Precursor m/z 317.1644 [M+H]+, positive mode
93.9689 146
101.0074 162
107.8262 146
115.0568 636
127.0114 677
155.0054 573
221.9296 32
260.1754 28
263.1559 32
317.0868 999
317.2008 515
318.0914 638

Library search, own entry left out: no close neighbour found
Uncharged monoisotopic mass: 316.1569
Formula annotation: C13H24N4O3S
Identify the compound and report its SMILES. O=S(N)(=O)c1c(C(=O)N(CC)CC(CC)CC)cnn1C
Any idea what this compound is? N-ethyl-N-(2-ethylbutyl)-1-methyl-5-sulfamoyl-1H-pyrazole-4-carboxamide
Instrument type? Bruker timsTOF Pro 2
Energy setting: stepped 20/40/60 eV
Collision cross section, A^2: 238.4
